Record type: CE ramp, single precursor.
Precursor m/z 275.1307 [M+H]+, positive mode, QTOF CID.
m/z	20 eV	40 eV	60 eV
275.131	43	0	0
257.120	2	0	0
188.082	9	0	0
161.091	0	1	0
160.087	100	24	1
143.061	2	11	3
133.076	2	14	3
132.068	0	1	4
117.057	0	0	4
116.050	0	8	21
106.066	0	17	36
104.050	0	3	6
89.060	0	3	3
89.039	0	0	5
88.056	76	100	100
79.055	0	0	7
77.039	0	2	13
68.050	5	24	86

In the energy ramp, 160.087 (C9H10N3+) starts as the base peak and 88.056 (C4H7FN+) ends as it.
What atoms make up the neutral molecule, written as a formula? C14H15FN4O. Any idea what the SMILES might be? O=C(Nc1cnn(-c2ccccc2)c1)C1CC(F)CN1. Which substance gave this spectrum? (2R,4S)-4-fluoro-N-(1-phenyl-1H-pyrazol-4-yl)pyrrolidine-2-carboxamide.
